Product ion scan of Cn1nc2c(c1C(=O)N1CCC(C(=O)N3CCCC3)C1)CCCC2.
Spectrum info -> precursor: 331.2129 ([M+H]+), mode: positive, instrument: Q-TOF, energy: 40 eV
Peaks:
mz = { 163.087, 98.061, 195.114, 84.081 };
intensity = { 100, 10, 6, 3 };
ion = ["C9H11N2O+", "C5H8NO+", "C10H15N2O2+", "C5H10N+"]
